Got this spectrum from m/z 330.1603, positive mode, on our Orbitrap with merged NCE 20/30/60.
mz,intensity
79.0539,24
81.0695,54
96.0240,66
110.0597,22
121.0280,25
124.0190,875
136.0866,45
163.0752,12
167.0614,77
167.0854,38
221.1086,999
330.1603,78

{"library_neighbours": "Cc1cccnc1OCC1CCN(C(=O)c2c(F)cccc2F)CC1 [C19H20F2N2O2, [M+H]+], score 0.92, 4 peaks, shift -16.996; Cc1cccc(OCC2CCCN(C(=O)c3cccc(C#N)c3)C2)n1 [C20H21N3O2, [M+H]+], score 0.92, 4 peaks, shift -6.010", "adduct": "[M+H]+", "formula": "C18H20FN3O2", "fragments": "221.1086 C12H14FN2O+; 167.0614 C8H8FN2O+; 124.0190 C6H3FNO+; 96.0240 C5H3FN+; 81.0695 C6H9+", "rdbe": "10", "smiles": "C1CCC(COc2cccc(C)n2)CN1C(=O)c1ccncc1F"}
